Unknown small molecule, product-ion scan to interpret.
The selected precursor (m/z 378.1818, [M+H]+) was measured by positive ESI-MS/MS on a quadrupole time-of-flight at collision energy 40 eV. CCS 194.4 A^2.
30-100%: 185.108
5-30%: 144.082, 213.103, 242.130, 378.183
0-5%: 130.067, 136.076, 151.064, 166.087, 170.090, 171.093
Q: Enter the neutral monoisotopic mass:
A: 377.1739
Q: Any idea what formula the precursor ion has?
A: C22H24N3O3+
Q: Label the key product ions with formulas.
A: 242.130 C14H16N3O+, 213.103 C13H13N2O+, 185.108 C12H13N2+
Q: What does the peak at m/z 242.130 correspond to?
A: C14H16N3O+
Q: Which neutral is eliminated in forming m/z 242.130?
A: C8H8O2
Q: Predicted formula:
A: C22H23N3O3
Q: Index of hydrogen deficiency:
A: 13
Q: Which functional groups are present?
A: amide, methoxy, benzene ring, pyrazole
Q: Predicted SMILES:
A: COc1ccc2c(c1)N(C(=O)Cc1c(C)nn(-c3ccccc3)c1C)CCO2
Q: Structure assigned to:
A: 2-(3,5-dimethyl-1-phenyl-1H-pyrazol-4-yl)-1-(6-methoxy-3,4-dihydro-2H-1,4-benzoxazin-4-yl)ethan-1-one
